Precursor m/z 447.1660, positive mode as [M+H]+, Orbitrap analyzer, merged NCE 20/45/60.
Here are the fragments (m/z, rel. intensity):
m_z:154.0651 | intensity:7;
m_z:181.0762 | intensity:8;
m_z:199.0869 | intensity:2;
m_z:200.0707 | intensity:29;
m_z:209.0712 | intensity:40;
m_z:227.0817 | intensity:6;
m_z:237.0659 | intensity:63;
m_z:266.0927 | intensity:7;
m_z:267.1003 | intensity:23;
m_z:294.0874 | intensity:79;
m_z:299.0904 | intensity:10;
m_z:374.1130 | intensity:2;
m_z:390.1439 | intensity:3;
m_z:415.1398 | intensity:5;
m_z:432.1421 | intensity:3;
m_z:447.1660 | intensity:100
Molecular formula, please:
C24H22N4O5
Structure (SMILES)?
COc1ccc(NC(=O)c2cnc3c(c2)c(=O)n(C)c(=O)n3-c2ccc(C)cc2)c(OC)c1
